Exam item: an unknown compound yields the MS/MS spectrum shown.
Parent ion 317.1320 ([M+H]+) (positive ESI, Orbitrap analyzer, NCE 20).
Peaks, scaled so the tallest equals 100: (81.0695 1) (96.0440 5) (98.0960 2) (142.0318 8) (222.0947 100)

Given [M+H]+, one obtains M = 317.1320 - 1.0073 = 316.1247 Da.
Tolerance 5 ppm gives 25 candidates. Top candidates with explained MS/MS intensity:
C8H22FN6O2PS +0.2 ppm, 100%
C17H20N2O2S +0.6 ppm, 100%
C14H21FN2O3S -3.1 ppm, 100%
Fragment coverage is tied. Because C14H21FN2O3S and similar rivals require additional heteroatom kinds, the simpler C17H20N2O2S is chosen (+0.6 ppm; RDBE 9).
Proposed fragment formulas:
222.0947 C12H16NOS+, loss of C5H5NO
142.0318 C6H8NOS+, loss of C11H13NO
96.0440 C5H6NO+, loss of C12H15NOS
The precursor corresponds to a C17H20N2O2S species with structure O=C(Cc1cccs1)NC1CCC(Oc2ccccn2)CC1.
